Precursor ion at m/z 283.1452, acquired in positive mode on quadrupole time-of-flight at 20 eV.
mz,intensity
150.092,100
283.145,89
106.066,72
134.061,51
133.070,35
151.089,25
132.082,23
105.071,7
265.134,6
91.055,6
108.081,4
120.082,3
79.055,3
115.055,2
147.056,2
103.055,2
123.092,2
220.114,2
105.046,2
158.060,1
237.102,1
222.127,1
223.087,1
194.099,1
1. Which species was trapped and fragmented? [M+H]+
2. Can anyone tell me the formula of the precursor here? C17H19N2O2+
3. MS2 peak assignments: 150.092 C9H12NO+; 134.061 C8H8NO+; 106.066 C7H8N+
4. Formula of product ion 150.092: C9H12NO+
5. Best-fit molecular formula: C17H18N2O2
6. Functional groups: amide; benzene ring
7. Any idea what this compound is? 3-cyclopropyl-N-(3-phenyloxetan-3-yl)-1H-pyrrole-2-carboxamide
8. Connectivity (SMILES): O=C(NC1(c2ccccc2)COC1)c1[nH]ccc1C1CC1
